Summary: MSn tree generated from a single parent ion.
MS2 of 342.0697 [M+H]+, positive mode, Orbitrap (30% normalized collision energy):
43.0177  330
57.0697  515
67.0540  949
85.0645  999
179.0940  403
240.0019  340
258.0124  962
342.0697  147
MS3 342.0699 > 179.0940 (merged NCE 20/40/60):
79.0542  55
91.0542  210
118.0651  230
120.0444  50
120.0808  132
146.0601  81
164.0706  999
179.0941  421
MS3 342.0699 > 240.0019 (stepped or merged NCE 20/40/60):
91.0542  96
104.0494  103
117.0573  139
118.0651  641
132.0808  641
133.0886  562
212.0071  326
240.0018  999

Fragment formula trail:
C15H21BrNO3+ -(C5H8BrO)-> C10H13NO2+
C15H21BrNO3+ -(C5H10O2)-> C10H11BrNO+
Q: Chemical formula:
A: C15H20BrNO3
Q: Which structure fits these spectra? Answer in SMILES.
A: N(CC)(c1cc(Br)cc(C(=O)O)c1C)C1CCOCC1
